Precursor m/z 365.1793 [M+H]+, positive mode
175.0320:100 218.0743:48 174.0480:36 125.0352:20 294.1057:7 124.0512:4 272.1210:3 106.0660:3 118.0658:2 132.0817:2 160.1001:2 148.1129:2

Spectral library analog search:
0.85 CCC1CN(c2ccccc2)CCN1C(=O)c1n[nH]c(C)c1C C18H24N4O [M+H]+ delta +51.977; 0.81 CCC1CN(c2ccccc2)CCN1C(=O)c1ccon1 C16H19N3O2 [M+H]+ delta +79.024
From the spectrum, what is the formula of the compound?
C18H22F2N4O2
Peak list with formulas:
294.1057 C14H14F2N3O2+; 218.0743 C8H10F2N3O2+; 175.0320 C6H5F2N2O2+; 174.0480 C6H6F2N3O+; 125.0352 C5H5N2O2+
Rings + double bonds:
9
Putative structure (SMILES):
CCC1CN(c2ccccc2)CCN1C(=O)c1cc(OC(F)F)n(C)n1
Which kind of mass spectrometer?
Bruker timsTOF Pro 2
Collision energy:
40 eV
Collision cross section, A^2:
187.7
